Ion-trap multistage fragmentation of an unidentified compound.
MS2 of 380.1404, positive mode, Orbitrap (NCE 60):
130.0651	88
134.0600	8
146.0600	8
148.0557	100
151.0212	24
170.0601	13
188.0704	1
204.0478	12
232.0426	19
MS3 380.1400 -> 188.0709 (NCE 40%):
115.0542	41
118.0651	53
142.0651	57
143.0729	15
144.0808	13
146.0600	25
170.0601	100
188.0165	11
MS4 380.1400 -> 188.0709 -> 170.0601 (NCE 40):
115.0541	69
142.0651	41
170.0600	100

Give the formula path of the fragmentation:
C21H19FN3O3+ -(C10H9FN2O)-> C11H10NO2+ -(H2O)-> C11H8NO+
Precursor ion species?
[M+H]+
Give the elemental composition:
C21H18FN3O3
Q: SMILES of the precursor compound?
O=C(Cn1ccc2ccc(F)cc21)NC(Cc1c[nH]c2ccccc12)C(=O)O
